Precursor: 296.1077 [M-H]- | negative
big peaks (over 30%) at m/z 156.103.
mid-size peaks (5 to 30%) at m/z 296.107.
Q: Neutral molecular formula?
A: C13H19N3O3S
Q: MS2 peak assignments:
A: 156.103 C8H14NO2-
Q: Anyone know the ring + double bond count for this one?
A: 6
Q: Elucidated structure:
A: O=C(O)CCC1CCCN(C(=O)NCc2cscn2)C1
Q: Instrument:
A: Bruker timsTOF Pro 2
Q: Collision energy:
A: 20/40/60 eV combined
Q: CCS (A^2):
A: 168.5
